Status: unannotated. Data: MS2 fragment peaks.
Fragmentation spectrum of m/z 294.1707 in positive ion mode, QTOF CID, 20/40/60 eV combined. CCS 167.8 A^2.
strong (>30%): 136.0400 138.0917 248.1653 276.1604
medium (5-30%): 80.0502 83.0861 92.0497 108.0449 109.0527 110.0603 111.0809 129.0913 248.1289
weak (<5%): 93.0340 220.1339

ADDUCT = [M+H]+
FORMULA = C16H23NO4
SMILES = CCOc1ccccc1NC(=O)CC(C)(C(=O)O)C(C)C
NAME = 2-{[(2-ethoxyphenyl)carbamoyl]methyl}-2,3-dimethylbutanoic acid
